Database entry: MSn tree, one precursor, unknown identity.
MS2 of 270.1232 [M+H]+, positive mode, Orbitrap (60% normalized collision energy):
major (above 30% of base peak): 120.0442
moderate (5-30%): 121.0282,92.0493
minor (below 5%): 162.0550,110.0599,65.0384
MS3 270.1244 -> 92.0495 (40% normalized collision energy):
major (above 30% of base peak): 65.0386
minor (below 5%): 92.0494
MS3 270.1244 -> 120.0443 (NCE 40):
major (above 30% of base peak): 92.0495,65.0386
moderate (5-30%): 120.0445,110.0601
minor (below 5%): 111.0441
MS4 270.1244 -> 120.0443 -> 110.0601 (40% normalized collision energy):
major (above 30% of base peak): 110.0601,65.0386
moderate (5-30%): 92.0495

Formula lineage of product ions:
C15H16N3O2+ -(C9H10N2O2)-> C6H6N+
C15H16N3O2+ -(C8H10N2O)-> C7H6NO+
1. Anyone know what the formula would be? C15H15N3O2
2. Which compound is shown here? Tacedinaline
3. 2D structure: CC(=O)Nc1ccc(C(=O)Nc2ccccc2N)cc1
